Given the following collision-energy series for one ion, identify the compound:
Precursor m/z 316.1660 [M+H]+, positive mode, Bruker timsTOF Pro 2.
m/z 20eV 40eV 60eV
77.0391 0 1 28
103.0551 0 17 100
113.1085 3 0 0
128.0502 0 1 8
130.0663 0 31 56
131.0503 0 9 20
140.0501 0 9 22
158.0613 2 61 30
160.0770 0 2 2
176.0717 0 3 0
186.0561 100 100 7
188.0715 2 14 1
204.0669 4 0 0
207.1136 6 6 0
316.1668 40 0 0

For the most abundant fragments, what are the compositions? 188.0715 C11H10NO2+, 186.0561 C11H8NO2+, 158.0613 C10H8NO+, 140.0501 C10H6N+, 130.0663 C9H8N+, 77.0391 C6H5+
Empirical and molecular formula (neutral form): C17H21N3O3
Connectivity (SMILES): Cc1nc(-c2ccco2)ccc1C(=O)N1CCN(CCO)CC1
Name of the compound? 2-{4-[6-(furan-2-yl)-2-methylpyridine-3-carbonyl]piperazin-1-yl}ethan-1-ol
